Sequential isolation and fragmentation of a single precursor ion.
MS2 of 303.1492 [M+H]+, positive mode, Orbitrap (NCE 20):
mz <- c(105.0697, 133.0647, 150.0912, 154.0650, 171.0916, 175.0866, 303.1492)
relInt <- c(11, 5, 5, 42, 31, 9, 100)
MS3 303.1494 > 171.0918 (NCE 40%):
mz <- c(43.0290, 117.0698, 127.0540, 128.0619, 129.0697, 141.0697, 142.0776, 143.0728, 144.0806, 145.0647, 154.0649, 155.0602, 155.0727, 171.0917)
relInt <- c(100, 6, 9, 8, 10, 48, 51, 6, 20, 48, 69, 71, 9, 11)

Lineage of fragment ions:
C20H19N2O+ -(C9H8O)-> C11H11N2+
formula	C20H18N2O
smiles	O=C(CCc1ccccc1)NN=Cc1cccc2ccccc12
